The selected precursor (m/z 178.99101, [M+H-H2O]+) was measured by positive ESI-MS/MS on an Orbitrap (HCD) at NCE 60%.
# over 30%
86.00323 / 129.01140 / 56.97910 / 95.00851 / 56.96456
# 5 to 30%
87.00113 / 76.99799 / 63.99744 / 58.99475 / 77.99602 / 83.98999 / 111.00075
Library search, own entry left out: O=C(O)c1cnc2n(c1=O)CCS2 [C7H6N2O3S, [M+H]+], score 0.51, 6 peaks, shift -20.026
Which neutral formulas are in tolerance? C7H4N2O3S (+0.2 ppm), C5H6F2N2S2 (+1.3 ppm), C6H6ClFO4 (+2.2 ppm); 7 CHNOPSFCl formulas within 5 ppm
Neutral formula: C7H4N2O3S
Functional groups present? carboxylic acid; thiazole; pyrimidine
Resolved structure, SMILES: O=C(O)c1cnc2sccn2c1=O
